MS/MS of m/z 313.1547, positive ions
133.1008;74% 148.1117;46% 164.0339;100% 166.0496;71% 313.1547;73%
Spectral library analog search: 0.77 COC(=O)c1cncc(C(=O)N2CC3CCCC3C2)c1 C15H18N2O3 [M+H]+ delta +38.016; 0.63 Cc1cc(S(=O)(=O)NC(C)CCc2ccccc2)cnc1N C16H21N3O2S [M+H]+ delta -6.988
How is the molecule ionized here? [M+H]+
Calculate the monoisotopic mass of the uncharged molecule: 312.1474
What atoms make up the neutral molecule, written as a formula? C18H20N2O3
For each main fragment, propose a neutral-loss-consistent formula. 166.0496 C8H8NO3+; 164.0339 C8H6NO3+; 148.1117 C10H14N+; 133.1008 C10H13+
RDBE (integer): 10
Connectivity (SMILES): Cc1ncc(C(=O)O)cc1C(=O)NCc1ccc(C(C)C)cc1
MS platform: Orbitrap ID-X
Energy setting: 30% (normalized)
